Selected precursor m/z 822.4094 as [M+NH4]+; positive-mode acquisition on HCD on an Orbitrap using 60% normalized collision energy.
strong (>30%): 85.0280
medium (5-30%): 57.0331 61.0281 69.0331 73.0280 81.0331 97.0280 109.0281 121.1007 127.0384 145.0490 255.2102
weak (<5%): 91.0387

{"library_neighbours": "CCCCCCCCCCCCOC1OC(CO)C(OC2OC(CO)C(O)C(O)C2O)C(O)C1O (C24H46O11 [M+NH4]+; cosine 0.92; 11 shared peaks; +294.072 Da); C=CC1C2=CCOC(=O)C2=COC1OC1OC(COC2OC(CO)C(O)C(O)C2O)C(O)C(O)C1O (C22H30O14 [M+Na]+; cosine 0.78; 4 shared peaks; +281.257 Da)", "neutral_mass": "804.3780", "formula": "C38H60O18", "fragments": "97.0280 C5H5O2+; 85.0280 C4H5O2+; 69.0331 C4H5O+", "name": "Rebaudioside B", "smiles": "OCC1OC(OC2C(O)C(CO)OC(OC34CCC5C(CCC6C(C)(C(=O)O)CCCC56C)(CC3=C)C4)C2OC2OC(CO)C(O)C(O)C2O)C(O)C(O)C1O"}
